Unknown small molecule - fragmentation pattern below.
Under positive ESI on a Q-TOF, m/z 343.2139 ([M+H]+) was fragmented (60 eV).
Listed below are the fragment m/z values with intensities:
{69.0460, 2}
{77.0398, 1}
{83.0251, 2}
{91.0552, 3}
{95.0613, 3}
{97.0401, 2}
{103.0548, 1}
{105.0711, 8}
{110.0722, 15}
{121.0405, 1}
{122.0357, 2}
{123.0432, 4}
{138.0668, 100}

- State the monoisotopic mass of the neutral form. 342.2056
- Annotated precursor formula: C19H27N4O2+
- Give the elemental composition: C19H26N4O2
- Propose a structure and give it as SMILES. CCC(NC(=O)C(=O)Nc1cc(C)nn1C)C(C)(C)c1ccccc1
